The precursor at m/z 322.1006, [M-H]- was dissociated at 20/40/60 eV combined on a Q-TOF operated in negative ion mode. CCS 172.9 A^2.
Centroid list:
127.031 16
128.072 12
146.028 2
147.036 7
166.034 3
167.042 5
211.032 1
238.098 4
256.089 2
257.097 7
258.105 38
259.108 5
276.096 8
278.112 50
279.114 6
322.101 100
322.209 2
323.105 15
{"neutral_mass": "323.1081", "precursor_ion": "C15H14F2N3O3-", "fragments": "278.112 C14H14F2N3O-; 276.096 C14H12F2N3O-; 258.105 C14H13FN3O-; 257.097 C14H12FN3O-; 167.042 C8H5F2N2-; 147.036 C8H4FN2-; 128.072 C6H10NO2-; 127.031 C8H3N2-", "neutral_losses": "CO2 (carbon dioxide) to 278.112; CH2O2 (formic acid (or H2O + CO)) to 276.096", "formula": "C15H15F2N3O3", "rdbe": "9", "groups": "carboxylic acid; amide; benzene ring; piperidine; imidazole", "smiles": "c1(C(=O)N2CCCCC2C(=O)O)ccc2[nH]c(C(F)F)nc2c1"}
